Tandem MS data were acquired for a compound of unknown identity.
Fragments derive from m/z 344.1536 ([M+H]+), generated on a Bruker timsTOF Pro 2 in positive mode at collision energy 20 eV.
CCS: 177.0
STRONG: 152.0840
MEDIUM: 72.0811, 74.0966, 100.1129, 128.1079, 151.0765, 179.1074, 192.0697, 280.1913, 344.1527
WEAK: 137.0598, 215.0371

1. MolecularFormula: C16H25NO5S
2. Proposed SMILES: CCN(CC)C(=O)C(C)S(=O)(=O)c1cc(OC)c(OC)cc1C
